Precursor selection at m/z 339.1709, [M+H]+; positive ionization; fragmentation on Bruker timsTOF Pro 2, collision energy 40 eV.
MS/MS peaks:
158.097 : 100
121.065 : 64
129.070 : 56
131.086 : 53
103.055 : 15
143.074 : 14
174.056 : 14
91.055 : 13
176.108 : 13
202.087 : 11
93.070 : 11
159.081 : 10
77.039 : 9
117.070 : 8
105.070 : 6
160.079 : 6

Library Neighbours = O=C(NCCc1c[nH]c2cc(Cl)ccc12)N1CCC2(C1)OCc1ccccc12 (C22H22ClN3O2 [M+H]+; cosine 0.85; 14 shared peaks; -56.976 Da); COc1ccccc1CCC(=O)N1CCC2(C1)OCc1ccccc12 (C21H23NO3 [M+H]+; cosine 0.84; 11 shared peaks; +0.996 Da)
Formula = C20H22N2O3
Diagnostic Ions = 91.055 = benzyl/tropylium
Rdbe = 11
Smiles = C(C)(NC(=O)N1CCC2(C1)OCc1ccccc12)c1cccc(O)c1
